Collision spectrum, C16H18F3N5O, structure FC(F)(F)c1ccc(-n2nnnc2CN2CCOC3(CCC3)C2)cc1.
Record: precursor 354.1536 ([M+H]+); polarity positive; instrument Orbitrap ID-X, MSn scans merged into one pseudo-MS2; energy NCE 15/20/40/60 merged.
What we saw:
strong (>30%): 140.1067 [C8H14NO+] 56.0493 [C3H6N+]
medium (5-30%): 112.0754 [C6H10NO+]
weak (<5%): 110.0962 [C7H12N+] 41.0260 [C2H3N+] 67.0540 [C5H7+]
